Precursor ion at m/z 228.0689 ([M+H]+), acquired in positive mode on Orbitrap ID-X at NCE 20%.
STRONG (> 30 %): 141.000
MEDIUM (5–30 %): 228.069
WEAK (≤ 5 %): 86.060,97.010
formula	C10H13NO3S
neutral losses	C4H9NO (morpholine) to 141.000
groups	carboxylic acid, tertiary amine, morpholine, thiophene
smiles	O=C(O)c1ccc(CN2CCOCC2)s1
